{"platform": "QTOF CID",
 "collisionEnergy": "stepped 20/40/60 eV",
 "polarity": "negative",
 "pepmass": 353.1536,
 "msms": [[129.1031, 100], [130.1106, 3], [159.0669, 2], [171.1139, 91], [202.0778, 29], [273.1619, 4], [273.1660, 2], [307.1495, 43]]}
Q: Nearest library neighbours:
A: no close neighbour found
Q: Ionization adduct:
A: [M+HCOO]-
Q: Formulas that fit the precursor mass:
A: C16H24N2O2S (-1.5 ppm), C13H26Cl2N4 (+6.3 ppm), C14H29O3PS (-6.8 ppm), C15H29ClO2S (-7.4 ppm), C12H24N2O7 (-9.6 ppm); 29 CHNOPSFCl formulas within 10 ppm
Q: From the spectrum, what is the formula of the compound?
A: C16H24N2O2S
Q: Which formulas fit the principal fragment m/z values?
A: 307.1495 C16H23N2O2S-; 171.1139 C8H15N2O2-; 129.1031 C6H13N2O-
Q: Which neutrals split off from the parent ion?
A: CH2O2 (formic acid from the adduct) to 307.1495
Q: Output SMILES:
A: Cc1cccc(CSCC(=O)NCC(=O)NC(C)(C)C)c1
